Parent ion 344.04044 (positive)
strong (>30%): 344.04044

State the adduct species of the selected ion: [M+H]+. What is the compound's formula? C17H13NO3S2. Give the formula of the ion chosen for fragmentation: C17H14NO3S2+. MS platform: Orbitrap ID-X. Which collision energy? NCE 20%.
